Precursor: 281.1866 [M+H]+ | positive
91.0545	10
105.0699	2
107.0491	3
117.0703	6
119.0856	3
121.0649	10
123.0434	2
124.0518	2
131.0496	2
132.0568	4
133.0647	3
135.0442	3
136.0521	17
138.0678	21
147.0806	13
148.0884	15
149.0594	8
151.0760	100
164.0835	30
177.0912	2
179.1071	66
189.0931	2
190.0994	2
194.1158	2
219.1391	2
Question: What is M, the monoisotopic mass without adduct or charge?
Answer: 280.1787
Question: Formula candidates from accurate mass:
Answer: C8H24N8OS (-0.2 ppm), C15H24N2O3 (+2.3 ppm), C13H26F2N2S (+3.0 ppm), C9H25N6O2P (+5.9 ppm), C15H24F4 (-7.5 ppm); 13 CHNOPSFCl formulas within 10 ppm
Question: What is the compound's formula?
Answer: C15H24N2O3
Question: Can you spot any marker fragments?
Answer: 121.0649 = methoxybenzyl, 91.0545 = benzyl/tropylium
Question: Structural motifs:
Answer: amide, methoxy, primary amine, benzene ring
Question: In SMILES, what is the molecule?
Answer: COc1ccc(CC(C)NC(=O)C(C)(C)N)cc1OC
Question: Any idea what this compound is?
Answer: 2-amino-N-[1-(3,4-dimethoxyphenyl)propan-2-yl]-2-methylpropanamide
Question: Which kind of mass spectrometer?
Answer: Bruker timsTOF Pro 2
Question: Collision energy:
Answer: 40 eV
Question: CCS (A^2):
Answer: 164.2
